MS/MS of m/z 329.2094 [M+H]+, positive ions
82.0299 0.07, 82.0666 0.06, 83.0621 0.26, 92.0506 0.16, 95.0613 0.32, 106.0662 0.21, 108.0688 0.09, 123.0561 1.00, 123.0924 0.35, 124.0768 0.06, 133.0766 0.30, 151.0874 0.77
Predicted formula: C17H24N6O
Structural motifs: amide, piperidine, pyrazole, pyrimidine
SMILES: CC(C)c1nn(C)cc1C(=O)N1CCCC(c2ccnc(N)n2)C1
MS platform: Bruker timsTOF Pro 2
Collision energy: 60 eV
Collision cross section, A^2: 178.0
